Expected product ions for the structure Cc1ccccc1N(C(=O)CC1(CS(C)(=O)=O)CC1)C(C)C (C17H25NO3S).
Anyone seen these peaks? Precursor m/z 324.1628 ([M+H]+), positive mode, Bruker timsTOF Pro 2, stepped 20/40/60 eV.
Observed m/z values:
134.0609	100
324.1635	78
147.0482	75
175.0431	75
150.1284	62
91.0555	51
244.1699	32
106.0661	32
108.0818	25
176.1079	15
282.1165	13
83.0503	8
202.1232	8
81.0016	5
84.0577	4
93.0585	4
79.0554	4
85.0659	4
134.0972	3
132.0451	3
Ion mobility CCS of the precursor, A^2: 174.3
